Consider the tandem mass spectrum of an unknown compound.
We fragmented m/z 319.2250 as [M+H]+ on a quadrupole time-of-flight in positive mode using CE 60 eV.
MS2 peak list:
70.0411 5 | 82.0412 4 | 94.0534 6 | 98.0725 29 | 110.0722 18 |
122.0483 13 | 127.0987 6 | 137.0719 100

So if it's [M+H]+, the molecule itself is 319.2250 - 1.0073 = 318.2177 Da.
Only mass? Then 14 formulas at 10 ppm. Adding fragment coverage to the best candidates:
C13H27FN6O2 -0.7 ppm, 100%
C14H31N4O2P -2.3 ppm, 100%
C16H26N6O +2.9 ppm, 100%
C15H31ClN4O -2.9 ppm, 84%
Tie-break: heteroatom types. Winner C16H26N6O (+2.9 ppm, RDBE 7); runner-up C13H27FN6O2 needs more element kinds.
Key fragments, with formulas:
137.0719 C7H9N2O+, loss of C9H18N4
127.0987 C5H11N4+, loss of C11H16N2O
110.0722 C5H8N3+, loss of C11H19N3O
98.0725 C4H8N3+, loss of C12H19N3O
94.0534 C5H6N2+, loss of C11H21N4O
82.0412 C3H4N3+, loss of C13H23N3O
70.0411 C2H4N3+, loss of C14H23N3O
Substructure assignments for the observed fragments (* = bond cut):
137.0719 *C(=O)c1cc(C(C)C)n(*)n1
127.0987 *NCc1nncn1CC
110.0722 *Cc1nncn1CC
98.0725 *c1nncn1CC
The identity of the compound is CCn1cnnc1CNC(=O)c1cc(C(C)C)n(C(C)(C)C)n1, formula C16H26N6O.
